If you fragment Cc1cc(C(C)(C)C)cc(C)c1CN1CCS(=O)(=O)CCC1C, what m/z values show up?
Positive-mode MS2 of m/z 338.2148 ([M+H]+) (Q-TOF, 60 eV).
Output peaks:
105.070 12
119.086 21
130.078 6
133.102 28
145.102 100
147.117 11
160.125 44
175.149 13
